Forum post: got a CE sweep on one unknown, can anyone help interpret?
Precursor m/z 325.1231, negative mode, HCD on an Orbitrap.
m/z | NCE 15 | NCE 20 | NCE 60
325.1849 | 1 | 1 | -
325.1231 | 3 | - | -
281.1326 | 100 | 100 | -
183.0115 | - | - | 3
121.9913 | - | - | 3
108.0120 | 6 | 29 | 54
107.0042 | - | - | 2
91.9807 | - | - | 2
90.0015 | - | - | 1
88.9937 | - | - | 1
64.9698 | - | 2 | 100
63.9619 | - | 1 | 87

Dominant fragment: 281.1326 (C14H21N2O2S-) at low energy, 64.9698 (HO2S-) at high energy.
Ionization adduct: [M-H]-. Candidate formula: C15H22N2O4S. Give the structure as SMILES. CCNS(=O)(=O)C1CCN(C(C(=O)O)c2ccccc2C)C1.
